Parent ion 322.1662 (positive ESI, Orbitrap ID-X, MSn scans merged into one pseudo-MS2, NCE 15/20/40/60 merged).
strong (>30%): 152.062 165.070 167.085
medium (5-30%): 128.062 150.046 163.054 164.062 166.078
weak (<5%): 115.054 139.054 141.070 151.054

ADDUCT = [M+H]+
FORMULA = C18H19N5O
FRAGMENTS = 167.085 C13H11+; 166.078 C13H10+; 165.070 C13H9+
RDBE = 12
SMILES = O=C(NCCn1nccn1)NC(c1ccccc1)c1ccccc1
